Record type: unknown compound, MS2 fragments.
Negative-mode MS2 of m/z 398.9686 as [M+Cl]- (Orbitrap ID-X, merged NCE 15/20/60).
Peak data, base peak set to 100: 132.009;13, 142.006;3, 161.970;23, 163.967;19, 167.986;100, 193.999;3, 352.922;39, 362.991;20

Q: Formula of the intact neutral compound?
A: C14H9Cl2F3N2O2
Q: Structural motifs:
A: phenol; urea; benzene ring; trifluoromethyl; aryl chloride
Q: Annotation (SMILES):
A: O=C(Nc1cc(Cl)ccc1O)Nc1cc(C(F)(F)F)ccc1Cl
